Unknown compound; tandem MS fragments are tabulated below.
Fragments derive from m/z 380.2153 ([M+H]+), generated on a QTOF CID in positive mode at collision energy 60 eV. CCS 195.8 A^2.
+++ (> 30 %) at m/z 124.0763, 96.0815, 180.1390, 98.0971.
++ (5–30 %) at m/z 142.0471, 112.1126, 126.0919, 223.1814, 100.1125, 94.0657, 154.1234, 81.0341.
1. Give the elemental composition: C20H27F2N3O2
2. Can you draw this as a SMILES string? O=C(CN1CCC(C(=O)N2CCCCCC2)CC1)Nc1cc(F)ccc1F
